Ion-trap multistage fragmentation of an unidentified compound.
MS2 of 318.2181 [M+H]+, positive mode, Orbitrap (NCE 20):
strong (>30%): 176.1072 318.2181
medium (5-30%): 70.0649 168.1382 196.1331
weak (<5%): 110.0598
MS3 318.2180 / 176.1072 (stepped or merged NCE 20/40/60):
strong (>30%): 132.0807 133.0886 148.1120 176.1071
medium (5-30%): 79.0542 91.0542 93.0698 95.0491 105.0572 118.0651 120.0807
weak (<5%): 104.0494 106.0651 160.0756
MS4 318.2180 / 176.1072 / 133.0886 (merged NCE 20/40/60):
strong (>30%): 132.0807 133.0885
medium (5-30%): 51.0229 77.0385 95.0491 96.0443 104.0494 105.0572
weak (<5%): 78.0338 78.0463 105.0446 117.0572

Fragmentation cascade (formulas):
C18H28N3O2+, minus C7H14N2O gives C11H14NO+, minus C2H3O gives C9H11N+
- What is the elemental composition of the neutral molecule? C18H27N3O2
- Structure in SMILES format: CCc1nc(C(C)C)ccc1C(=O)N1CCCN(C(C)=O)CC1
